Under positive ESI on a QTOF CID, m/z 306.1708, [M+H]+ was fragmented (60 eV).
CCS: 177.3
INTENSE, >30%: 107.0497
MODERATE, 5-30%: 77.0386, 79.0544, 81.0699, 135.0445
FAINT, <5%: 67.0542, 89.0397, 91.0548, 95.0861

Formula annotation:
C17H23NO4
Calculated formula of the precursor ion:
C17H24NO4+
Product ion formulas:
135.0445 C8H7O2+, 107.0497 C7H7O+, 77.0386 C6H5+
Signature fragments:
77.0386 = phenyl
Tentative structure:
CC1CCC(CCC(=O)N(C)Cc2ccc(C(=O)O)cc2)O1
